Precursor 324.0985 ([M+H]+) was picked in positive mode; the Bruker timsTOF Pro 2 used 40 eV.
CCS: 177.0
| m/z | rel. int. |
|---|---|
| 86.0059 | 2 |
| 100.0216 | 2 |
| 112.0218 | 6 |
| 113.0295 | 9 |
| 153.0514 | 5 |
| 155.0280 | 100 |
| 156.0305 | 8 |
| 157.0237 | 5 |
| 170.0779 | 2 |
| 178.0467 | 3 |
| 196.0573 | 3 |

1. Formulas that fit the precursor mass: C15H15F2N3OS (+2.6 ppm), C11H15F2N3O6 (-5.2 ppm), C18H14FN3S (+6.1 ppm), C11H22N3O2PS2 (+6.6 ppm), C12H19F2N3OS2 (-7.9 ppm); 63 CHNOPSFCl formulas within 10 ppm
2. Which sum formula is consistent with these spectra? C15H15F2N3OS
3. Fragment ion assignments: 155.0280 C6H7N2OS+; 153.0514 C9H7F2+; 113.0295 C5H7NS+; 112.0218 C5H6NS+
4. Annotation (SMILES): Cc1ncsc1CNC(=O)N1CCc2c(F)cc(F)cc2C1
5. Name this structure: 5,7-difluoro-N-[(4-methyl-1,3-thiazol-5-yl)methyl]-1,2,3,4-tetrahydroisoquinoline-2-carboxamide
